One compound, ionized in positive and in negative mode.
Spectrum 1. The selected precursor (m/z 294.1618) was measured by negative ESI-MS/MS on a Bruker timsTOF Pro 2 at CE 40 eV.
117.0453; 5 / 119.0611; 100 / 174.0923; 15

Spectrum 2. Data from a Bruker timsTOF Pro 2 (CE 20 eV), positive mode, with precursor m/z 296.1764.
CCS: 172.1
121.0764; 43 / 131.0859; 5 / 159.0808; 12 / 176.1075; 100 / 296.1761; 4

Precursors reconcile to 295.1691 from 294.1618 as [M-H]-; 295.1691 from 296.1764 as [M+H]+.
1. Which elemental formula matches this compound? C18H21N3O
2. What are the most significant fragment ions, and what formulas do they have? from the [M+H]+ precursor, 176.1075 C11H14NO+, 159.0808 C11H11O+, 131.0859 C10H11+, 121.0764 C7H9N2+
3. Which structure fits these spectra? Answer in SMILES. C1(NC(=O)c2cc(C)ccc2C2CC2)CCCc2cn[nH]c21
